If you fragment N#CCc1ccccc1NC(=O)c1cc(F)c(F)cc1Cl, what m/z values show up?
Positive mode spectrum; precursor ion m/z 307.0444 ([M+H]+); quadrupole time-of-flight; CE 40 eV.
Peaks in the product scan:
BIG PEAKS [30-100%]: 174.976 [C7H2ClF2O+]
MID-SIZE PEAKS [5-30%]: 134.060 [C8H8NO+],146.981 [C6H2ClF2+]
SMALL PEAKS [0-5%]: 229.070 [C14H9F2N+]
